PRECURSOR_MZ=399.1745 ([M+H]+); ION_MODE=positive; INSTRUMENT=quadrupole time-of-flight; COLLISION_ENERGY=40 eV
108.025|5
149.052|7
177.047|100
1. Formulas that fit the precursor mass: C20H20F2N6O (+1.4 ppm), C20H28F2N2S2 (+2.6 ppm), C14H25F3N6O2S (-9.9 ppm); 117 CHNOPSFCl formulas within 10 ppm
2. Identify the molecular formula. C20H20F2N6O
3. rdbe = 13
4. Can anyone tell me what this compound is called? 1-[2-fluoro-4-(5-methyl-1H-1,2,3,4-tetrazol-1-yl)benzoyl]-4-(2-fluorophenyl)-1,4-diazepane
5. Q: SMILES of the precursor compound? C(=O)(c1ccc(-n2nnnc2C)cc1F)N1CCCN(c2ccccc2F)CC1
